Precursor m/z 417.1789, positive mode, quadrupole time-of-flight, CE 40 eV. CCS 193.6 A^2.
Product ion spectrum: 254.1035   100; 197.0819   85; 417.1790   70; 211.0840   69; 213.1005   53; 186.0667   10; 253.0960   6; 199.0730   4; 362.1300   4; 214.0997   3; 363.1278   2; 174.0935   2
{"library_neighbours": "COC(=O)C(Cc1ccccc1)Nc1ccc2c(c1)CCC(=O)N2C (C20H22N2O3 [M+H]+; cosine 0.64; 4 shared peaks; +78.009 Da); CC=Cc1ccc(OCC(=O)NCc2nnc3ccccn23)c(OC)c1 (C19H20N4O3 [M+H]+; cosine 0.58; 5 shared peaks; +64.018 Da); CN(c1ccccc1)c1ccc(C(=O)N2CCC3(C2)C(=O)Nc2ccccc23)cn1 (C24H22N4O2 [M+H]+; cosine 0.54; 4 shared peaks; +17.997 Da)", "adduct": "[M+Na]+", "neutral_mass": "394.1893", "formula": "C23H26N2O4", "fragments": "254.1035 C13H15N2NaO2+; 213.1005 C11H14N2NaO+; 211.0840 C11H12N2NaO+", "rdbe": "12", "name": "2-[(2,2-dimethyl-2,3-dihydro-1-benzofuran-7-yl)oxy]-N-{[4-(2-oxopyrrolidin-1-yl)phenyl]methyl}acetamide", "smiles": "CC1(C)Cc2cccc(OCC(=O)NCc3ccc(N4CCCC4=O)cc3)c2O1"}
